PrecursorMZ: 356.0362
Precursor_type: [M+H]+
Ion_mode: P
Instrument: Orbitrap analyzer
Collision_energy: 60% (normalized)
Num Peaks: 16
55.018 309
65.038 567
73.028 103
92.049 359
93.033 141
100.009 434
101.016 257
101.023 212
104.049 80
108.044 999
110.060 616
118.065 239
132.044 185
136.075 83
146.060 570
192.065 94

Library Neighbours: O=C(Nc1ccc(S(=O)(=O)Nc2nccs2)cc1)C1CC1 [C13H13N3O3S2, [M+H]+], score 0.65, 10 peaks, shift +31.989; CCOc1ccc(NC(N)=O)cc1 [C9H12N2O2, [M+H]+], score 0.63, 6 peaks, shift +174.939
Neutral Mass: 355.0297
Formula: C13H13N3O5S2
Class: Benzenesulfonamides
Smiles: O=C(O)CCC(=O)Nc1ccc(S(=O)(=O)Nc2nccs2)cc1
Name: succinylsulfathiazole
